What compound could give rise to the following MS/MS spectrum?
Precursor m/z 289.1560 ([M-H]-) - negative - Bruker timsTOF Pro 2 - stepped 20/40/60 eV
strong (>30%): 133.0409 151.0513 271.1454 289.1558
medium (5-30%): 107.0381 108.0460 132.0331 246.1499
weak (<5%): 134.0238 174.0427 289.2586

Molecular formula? C16H22N2O3
What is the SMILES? CC1CCCCC1CC(=O)Nc1ccc(O)cc1C(N)=O
Compound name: 5-hydroxy-2-[2-(2-methylcyclohexyl)acetamido]benzamide
